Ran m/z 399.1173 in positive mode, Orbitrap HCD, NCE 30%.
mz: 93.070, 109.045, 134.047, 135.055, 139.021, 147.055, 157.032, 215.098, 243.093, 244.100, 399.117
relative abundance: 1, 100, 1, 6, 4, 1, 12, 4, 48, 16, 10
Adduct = [M+H]+
Formula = C21H19FN2O3S
Fragments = 243.093 C14H12FN2O+, 157.032 C7H9O2S+, 109.045 C7H6F+
Smiles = S(=O)(=O)(NN=Cc1ccc(OCc2ccccc2F)cc1)c1ccc(C)cc1
